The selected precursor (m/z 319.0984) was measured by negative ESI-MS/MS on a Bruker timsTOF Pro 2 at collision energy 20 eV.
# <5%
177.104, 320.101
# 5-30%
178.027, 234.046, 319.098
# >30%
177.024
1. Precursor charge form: [M-H]-
2. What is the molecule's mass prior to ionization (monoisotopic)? 320.1055
3. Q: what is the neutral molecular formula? C13H16N6O2S
4. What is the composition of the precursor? C13H15N6O2S-
5. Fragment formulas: 234.046 C9H8N5OS-, 177.024 C7H5N4S-
6. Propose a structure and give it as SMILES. CNC(=O)CCN(C)C(=O)Nc1nnc(-c2ccccn2)s1
